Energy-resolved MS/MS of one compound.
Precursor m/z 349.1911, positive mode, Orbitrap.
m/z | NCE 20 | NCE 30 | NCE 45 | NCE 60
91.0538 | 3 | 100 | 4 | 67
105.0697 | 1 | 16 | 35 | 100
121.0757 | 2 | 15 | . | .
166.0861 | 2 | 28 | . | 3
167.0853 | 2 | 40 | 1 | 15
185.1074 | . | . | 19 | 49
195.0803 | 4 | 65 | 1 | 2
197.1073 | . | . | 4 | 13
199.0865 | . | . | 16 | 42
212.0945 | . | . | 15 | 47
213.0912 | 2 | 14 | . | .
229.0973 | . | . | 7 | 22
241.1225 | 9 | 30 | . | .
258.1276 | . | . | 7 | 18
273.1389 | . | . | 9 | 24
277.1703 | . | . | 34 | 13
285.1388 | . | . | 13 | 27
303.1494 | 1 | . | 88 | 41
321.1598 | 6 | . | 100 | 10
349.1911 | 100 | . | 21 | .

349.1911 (C22H25N2O2+) dominates at low energy and 105.0697 (C8H9+) at high energy.
adduct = [M+H]+
fragments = 321.1598 C20H21N2O2+; 303.1494 C20H19N2O+; 285.1388 C20H17N2+; 277.1703 C19H21N2+; 273.1389 C19H17N2+; 258.1276 C19H16N+; 229.0973 C13H13N2O2+; 213.0912 C14H13O2+
formula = C22H24N2O2
smiles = CCOC(=O)c1cnc2c(C)cc(C)cc2c1NCCc1ccccc1
